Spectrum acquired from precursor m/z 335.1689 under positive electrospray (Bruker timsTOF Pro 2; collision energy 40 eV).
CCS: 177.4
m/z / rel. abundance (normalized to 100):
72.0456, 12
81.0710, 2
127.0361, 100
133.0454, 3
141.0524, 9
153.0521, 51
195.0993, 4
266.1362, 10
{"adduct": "[M+H]+", "neutral_mass": "334.1605", "formula": "C17H20F2N4O", "smiles": "O=C(CCn1ccnn1)NCC1(c2c(F)cccc2F)CCCC1", "name": "N-{[1-(2,6-difluorophenyl)cyclopentyl]methyl}-3-(1H-1,2,3-triazol-1-yl)propanamide"}
